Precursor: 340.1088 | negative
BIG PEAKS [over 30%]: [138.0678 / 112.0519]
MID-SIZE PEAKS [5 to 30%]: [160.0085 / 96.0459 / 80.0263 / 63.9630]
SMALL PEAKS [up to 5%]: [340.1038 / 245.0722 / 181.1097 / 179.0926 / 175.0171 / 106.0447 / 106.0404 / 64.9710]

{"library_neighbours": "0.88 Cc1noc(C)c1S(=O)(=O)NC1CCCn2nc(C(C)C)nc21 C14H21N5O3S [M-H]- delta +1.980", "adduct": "[M-H]-", "candidate_formulas": "C13H19N5O4S (+0.9 ppm), C10H17F6N3O3 (-3.9 ppm), C10H17F2N5O6 (+4.1 ppm), C11H21F5NO3P (-5.4 ppm), C13H20ClN7S (-8.4 ppm); 63 CHNOPSFCl formulas within 10 ppm", "formula": "C13H19N5O4S", "smiles": "COCc1nc2n(n1)CCCC2NS(=O)(=O)c1c(C)noc1C", "instrument": "Bruker timsTOF Pro 2", "collision_energy": "40 eV", "ccs": "174.3"}
